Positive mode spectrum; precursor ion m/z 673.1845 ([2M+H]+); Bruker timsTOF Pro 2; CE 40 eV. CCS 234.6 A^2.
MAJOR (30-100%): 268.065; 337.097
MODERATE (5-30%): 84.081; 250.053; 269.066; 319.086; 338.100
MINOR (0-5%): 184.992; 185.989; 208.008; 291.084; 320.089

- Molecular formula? C14H16N4O4S
- Formula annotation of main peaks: 319.086 C14H15N4O3S+; 84.081 C5H10N+
- Structural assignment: O=C(O)c1ccccc1S(=O)(=O)N1CCCC(n2ccnn2)C1
- Structure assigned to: 2-{[3-(1H-1,2,3-triazol-1-yl)piperidin-1-yl]sulfonyl}benzoic acid
